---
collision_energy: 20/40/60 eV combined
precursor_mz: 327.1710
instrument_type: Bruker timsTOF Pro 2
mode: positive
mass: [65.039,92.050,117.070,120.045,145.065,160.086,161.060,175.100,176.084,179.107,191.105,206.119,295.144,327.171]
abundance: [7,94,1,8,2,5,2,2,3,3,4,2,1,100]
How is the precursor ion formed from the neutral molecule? [M+H]+. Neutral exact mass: 326.1630. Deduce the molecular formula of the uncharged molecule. C19H22N2O3. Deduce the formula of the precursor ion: C19H23N2O3+. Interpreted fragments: 191.105 C12H15O2+; 120.045 C7H6NO+; 92.050 C6H6N+. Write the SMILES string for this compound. COc1cc2c(cc1OC)CCN(C(=O)c1cccc(C)n1)CC2.
